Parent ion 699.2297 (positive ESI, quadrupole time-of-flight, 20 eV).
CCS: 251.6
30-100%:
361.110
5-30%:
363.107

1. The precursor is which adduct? [2M+Na]+
2. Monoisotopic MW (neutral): 338.1197
3. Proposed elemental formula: C17H20ClFN2O2
